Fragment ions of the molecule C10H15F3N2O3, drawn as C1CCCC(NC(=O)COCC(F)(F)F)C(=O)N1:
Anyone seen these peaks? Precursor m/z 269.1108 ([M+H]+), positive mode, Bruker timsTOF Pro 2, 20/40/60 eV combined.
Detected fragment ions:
strong (>30%): 84.081 [C5H10N+] 251.101 [C10H14F3N2O2+] 269.112 [C10H16F3N2O3+]
medium (5-30%): 112.076 [C6H10NO+] 113.021 [C3H4F3O+] 169.098 223.106 [C9H14F3N2O+]
weak (<5%): 141.103 [C7H13N2O+]
